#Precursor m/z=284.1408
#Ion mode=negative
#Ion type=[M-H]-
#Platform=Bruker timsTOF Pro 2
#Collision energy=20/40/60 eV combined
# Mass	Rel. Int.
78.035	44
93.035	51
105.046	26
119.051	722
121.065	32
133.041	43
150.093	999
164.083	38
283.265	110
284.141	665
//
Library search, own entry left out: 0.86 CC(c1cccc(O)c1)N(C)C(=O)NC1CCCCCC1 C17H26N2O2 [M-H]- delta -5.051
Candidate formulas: C7H21FN7O2P (+0.8 ppm), C16H19N3O2 (+1.2 ppm), C9H24FN5S2 (+8.3 ppm); 22 CHNOPSFCl formulas within 10 ppm
Molecular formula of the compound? C16H19N3O2
Assign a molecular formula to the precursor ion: C16H18N3O2-
Q: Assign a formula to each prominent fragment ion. 150.093 C9H12NO-, 119.051 C8H7O-, 93.035 C6H5O-
If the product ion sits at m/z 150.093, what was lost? C7H6N2O
Substructures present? phenol, urea, benzene ring, pyridine
Which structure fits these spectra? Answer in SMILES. CC(c1cccc(O)c1)N(C)C(=O)NCc1cccnc1
